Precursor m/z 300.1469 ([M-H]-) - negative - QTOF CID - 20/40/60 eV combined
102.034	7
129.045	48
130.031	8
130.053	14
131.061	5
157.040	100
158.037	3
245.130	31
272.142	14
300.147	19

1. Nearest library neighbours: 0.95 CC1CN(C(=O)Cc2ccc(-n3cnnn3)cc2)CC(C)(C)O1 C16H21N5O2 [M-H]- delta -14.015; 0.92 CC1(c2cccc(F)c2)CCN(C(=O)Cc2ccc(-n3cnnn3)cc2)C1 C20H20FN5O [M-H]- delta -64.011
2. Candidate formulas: C15H19N5O2 (+1.0 ppm), C9H25Cl2N7 (-2.2 ppm), C10H20ClN9 (+3.8 ppm), C12H25F2NO3S (+6.2 ppm); 23 CHNOPSFCl formulas within 10 ppm
3. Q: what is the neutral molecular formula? C15H19N5O2
4. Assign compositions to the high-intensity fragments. 130.031 C8H4NO-; 102.034 C7H4N-
5. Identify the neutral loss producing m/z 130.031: C7H14N4O
6. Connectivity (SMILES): CC1CCOCCN1C(=O)Cc1ccc(-n2cnnn2)cc1
